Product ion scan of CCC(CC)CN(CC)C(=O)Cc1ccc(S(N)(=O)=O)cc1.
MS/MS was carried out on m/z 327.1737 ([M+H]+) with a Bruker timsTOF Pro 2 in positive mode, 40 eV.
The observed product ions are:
79.0545 4
85.1012 4
91.0543 12
106.0655 7
107.0494 3
116.0497 5
119.0489 5
134.0603 5
134.0972 10
152.1062 3
162.0920 100
164.1073 8
190.0975 6
226.0537 7
246.1861 19
Collision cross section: 185.7
